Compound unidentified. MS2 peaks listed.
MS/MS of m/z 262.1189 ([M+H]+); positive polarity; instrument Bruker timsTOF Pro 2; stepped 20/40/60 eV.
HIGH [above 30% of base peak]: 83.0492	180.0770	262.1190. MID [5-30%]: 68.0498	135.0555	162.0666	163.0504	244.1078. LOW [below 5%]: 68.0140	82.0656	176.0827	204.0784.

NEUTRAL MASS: 261.1113
PRECURSOR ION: C13H16N3O3+
FRAGMENTS: 180.0770 C8H10N3O2+, 162.0666 C8H8N3O+, 135.0555 C7H7N2O+, 83.0492 C5H7O+, 68.0498 C4H6N+
FORMULA: C13H15N3O3
RDBE: 8
GROUPS: amide, pyrimidine
SMILES: C=C1COCC1NC(=O)c1cc(=O)[nH]c(C2CC2)n1
